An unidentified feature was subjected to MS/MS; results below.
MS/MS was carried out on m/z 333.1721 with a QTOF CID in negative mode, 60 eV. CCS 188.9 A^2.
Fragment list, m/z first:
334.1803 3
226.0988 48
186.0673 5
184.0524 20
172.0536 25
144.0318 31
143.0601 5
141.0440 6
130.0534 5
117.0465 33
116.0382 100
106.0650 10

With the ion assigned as [M-H]-, the free molecule has mass 333.1721 + 1.0073 = 334.1794.
10 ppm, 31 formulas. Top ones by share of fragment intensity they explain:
C20H22N4O 0.0 ppm, 97%
C17H23FN4O2 -3.4 ppm, 97%
C18H27N2O2P -4.9 ppm, 97%
C19H27ClN2O -5.4 ppm, 97%
Coverage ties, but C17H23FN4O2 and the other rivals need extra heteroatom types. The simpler C20H22N4O is right (0.0 ppm; RDBE 12).
Breaking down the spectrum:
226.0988 C13H12N3O-, loss of C7H9N
186.0673 C10H8N3O-, loss of C10H13N
184.0524 C10H6N3O-, loss of C10H15N
144.0318 C8H4N2O-, loss of C12H17N2
117.0465 C7H5N2-, loss of C13H16N2O
116.0382 C7H4N2-, loss of C13H17N2O
106.0650 C7H8N-, loss of C13H13N3O
Structure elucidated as CN(c1ccccc1)C1CCN(C(=O)c2c[nH]c3cccnc23)CC1; its formula is C20H22N4O.
